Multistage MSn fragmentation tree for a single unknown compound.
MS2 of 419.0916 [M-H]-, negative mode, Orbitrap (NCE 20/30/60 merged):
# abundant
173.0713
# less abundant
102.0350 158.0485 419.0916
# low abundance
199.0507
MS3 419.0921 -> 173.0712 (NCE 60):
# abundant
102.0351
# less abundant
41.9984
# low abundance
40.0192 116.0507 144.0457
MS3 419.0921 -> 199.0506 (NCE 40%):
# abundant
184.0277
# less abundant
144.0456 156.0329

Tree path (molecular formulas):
C22H16ClN4O3- -(C12H7ClN2O2)-> C10H9N2O-
C22H16ClN4O3- -(C11H9ClN2O)-> C11H7N2O2-
1. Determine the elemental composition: C22H17ClN4O3
2. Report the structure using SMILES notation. Cn1nc(CC(=O)Nc2ccc(Oc3ccncc3)c(Cl)c2)c2ccccc2c1=O
